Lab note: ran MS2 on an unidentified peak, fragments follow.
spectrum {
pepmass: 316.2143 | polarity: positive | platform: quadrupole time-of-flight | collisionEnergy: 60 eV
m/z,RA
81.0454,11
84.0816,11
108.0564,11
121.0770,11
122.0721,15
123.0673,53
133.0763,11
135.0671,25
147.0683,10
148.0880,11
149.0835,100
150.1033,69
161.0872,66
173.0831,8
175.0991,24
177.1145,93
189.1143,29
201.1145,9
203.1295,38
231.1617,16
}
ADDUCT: [M+H]+
NEUTRAL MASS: 315.2059
FRAGMENTS: 203.1295 C11H15N4+; 189.1143 C10H13N4+; 177.1145 C9H13N4+; 175.0991 C9H11N4+; 150.1033 C8H12N3+; 149.0835 C7H9N4+; 135.0671 C6H7N4+; 123.0673 C5H7N4+
FORMULA: C17H25N5O
SMILES: O=C1CCCN1C1CCCN(c2cc(NCC3CC3)ncn2)C1
